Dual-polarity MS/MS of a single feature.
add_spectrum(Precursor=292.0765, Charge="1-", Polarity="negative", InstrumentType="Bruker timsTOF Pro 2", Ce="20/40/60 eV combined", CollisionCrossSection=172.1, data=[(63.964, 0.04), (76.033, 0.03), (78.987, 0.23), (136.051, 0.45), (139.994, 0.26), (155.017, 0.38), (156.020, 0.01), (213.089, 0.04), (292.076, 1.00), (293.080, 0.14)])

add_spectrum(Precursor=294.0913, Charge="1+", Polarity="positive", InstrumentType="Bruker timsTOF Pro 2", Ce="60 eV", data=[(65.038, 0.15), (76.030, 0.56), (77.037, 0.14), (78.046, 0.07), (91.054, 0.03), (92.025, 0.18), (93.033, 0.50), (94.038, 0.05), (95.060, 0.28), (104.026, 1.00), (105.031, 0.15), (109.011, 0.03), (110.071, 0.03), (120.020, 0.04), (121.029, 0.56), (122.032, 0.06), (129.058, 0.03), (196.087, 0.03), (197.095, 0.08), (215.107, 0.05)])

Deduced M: 293.0838 from 292.0765 as [M-H]-; 293.0840 from 294.0913 as [M+H]+.
Formula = C13H15N3O3S
Fragments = from the [M-H]- precursor, 213.089 C12H11N3O-, 155.017 C7H7O2S-, 136.051 C6H6N3O-, 78.987 CH3O2S-, 63.964 O2S-
Name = N-(3,5-dimethyl-1H-pyrazol-4-yl)-4-methanesulfonylbenzamide
Smiles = S(C)(=O)(=O)c1ccc(C(=O)Nc2c(C)n[nH]c2C)cc1
